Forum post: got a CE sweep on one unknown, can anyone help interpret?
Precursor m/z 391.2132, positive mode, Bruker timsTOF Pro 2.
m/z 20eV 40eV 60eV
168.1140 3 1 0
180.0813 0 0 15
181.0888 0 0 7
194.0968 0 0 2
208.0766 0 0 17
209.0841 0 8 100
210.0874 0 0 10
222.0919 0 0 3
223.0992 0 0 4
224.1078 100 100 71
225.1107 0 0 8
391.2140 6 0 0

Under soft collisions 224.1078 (C15H14NO+) leads; under hard collisions 209.0841 (C12H9N4+) leads.
Adduct: [M+H]+
Formula: C23H26N4O2
Smiles: Cc1cccc(Nc2ccccc2C(=O)N2CCOC(Cn3cccn3)C2)c1C
